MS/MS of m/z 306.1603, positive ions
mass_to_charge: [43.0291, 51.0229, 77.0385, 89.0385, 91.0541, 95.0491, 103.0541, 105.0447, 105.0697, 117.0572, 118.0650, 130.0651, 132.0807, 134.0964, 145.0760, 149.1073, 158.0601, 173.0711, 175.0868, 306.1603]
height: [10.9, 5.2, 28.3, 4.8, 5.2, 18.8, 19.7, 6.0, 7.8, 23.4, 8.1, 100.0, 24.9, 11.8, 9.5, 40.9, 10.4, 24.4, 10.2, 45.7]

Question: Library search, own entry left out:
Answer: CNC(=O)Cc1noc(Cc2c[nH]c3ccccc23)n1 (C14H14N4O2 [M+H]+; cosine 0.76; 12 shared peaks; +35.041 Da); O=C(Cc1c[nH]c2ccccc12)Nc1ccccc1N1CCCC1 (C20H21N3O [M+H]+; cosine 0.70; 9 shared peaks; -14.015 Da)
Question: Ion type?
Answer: [M+H]+
Question: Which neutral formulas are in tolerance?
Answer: C19H19N3O (+0.7 ppm), C8H22ClF2N7O (-4.0 ppm), C17H24NO2P (-4.7 ppm), C14H19F4N3 (+5.0 ppm); 11 CHNOPSFCl formulas within 5 ppm
Question: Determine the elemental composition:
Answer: C19H19N3O
Question: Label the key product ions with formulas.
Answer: 149.1073 C9H13N2+; 130.0651 C9H8N+; 77.0385 C6H5+
Question: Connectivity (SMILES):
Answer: Cc1ccc(C=NNC(=O)Cc2c[nH]c3ccccc23)c(C)c1
Question: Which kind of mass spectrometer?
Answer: Orbitrap ID-X, MSn scans merged into one pseudo-MS2
Question: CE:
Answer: stepped or merged NCE 20/30/40/60
